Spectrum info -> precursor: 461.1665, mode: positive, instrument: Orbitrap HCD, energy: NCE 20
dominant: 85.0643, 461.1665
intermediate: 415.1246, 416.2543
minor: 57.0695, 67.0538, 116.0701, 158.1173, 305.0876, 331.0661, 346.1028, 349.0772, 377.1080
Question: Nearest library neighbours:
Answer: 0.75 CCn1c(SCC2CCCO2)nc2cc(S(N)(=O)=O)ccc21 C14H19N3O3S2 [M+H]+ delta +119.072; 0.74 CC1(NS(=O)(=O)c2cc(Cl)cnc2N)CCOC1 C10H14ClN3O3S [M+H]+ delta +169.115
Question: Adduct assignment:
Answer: [M+H]+
Question: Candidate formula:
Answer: C19H26F2N4O5S
Question: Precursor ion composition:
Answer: C19H27F2N4O5S+
Question: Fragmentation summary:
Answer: 415.1246 C17H21F2N4O4S+, 85.0643 C5H9O+, 67.0538 C5H7+
Question: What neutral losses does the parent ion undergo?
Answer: C2H6O (ethanol) to 415.1246
Question: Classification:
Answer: Organoheterocyclic compounds > Diazinanes > Piperazines
Question: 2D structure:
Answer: CCOC(=O)N1CCN(c2nc(F)c3c(c2F)S(=O)(=O)CCN3CC2CCCO2)CC1
